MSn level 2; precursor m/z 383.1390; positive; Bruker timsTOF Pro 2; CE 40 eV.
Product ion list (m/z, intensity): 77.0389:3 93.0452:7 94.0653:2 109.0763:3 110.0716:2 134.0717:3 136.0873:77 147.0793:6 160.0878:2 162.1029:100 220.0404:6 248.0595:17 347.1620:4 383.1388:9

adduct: [M+H]+
formula: C19H19ClN6O
smiles: Cc1ccnc(N2CCN(c3cnn(-c4ccccc4)c(=O)c3Cl)CC2)n1
